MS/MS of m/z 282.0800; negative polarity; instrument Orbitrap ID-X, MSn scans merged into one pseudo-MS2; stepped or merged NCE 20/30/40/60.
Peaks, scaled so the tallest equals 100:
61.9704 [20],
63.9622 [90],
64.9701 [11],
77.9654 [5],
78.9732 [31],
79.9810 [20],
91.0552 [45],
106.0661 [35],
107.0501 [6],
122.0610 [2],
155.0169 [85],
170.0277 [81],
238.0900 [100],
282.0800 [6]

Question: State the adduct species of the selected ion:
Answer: [M-H]-
Question: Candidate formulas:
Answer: C6H12ClF2N9 (+0.2 ppm), C7H18N5O3PS (+1.7 ppm), C13H17NO4S (-2.0 ppm), C12H15FN3O2P (-4.6 ppm); 11 CHNOPSFCl formulas within 5 ppm
Question: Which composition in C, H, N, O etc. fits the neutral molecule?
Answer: C13H17NO4S
Question: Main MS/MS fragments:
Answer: 238.0900 C12H16NO2S-; 170.0277 C7H8NO2S-; 155.0169 C7H7O2S-; 91.0552 C7H7-; 79.9810 H2NO2S-; 78.9732 HNO2S-; 63.9622 O2S-; 61.9704 NOS-
Question: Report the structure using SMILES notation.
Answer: Cc1ccc(S(=O)(=O)N2CCCC(C(=O)O)C2)cc1
